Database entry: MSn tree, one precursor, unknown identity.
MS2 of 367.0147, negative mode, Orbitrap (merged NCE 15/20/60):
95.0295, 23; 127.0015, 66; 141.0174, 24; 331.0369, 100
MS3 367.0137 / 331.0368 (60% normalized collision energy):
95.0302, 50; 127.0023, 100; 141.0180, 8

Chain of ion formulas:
C16H13ClFN2OS2-, minus ClH gives C16H12FN2OS2-
Question: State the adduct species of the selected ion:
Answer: [M+Cl]-
Question: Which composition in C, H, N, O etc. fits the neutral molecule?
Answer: C16H13FN2OS2
Question: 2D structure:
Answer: c1(F)ccc(SCC(=O)Nc2ccc3sc(C)nc3c2)cc1
